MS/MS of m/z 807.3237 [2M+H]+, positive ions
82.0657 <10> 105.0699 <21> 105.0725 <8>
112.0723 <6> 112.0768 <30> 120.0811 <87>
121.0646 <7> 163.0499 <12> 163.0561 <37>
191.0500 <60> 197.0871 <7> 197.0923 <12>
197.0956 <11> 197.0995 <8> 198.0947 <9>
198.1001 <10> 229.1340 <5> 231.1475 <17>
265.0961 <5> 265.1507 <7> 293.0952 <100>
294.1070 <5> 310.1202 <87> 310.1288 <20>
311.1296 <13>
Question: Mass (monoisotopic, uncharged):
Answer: 403.1566
Question: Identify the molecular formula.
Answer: C20H25N3O4S
Question: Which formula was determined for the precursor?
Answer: C40H51N6O8S2+
Question: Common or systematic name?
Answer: N-{[2-(phenoxymethyl)phenyl]methyl}-1-sulfamoylpiperidine-4-carboxamide
Question: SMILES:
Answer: NS(=O)(=O)N1CCC(C(=O)NCc2ccccc2COc2ccccc2)CC1
Question: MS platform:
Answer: Bruker timsTOF Pro 2
Question: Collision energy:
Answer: 60 eV
Question: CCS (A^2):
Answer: 282.0
